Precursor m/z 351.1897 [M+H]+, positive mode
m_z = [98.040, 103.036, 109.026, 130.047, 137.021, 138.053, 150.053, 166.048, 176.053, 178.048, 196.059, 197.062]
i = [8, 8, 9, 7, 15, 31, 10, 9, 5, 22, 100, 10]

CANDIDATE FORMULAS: C16H25F3N2O3 (+2.0 ppm), C21H31ClS (-3.1 ppm), C9H22F4N8O2 (+6.4 ppm), C13H26N4O7 (+6.5 ppm); 44 CHNOPSFCl formulas within 10 ppm
FORMULA: C16H25F3N2O3
FRAGMENTS: 196.059 C7H9F3NO2+, 178.048 C7H7F3NO+, 138.053 C5H7F3N+
NAME: (3S,4S)-1-{[(2-cyclohexylethyl)carbamoyl]methyl}-4-(trifluoromethyl)pyrrolidine-3-carboxylic acid
SMILES: O=C(CN1CC(C(=O)O)C(C(F)(F)F)C1)NCCC1CCCCC1
INSTRUMENT: Bruker timsTOF Pro 2
COLLISION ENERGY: 60 eV
CCS: 188.4
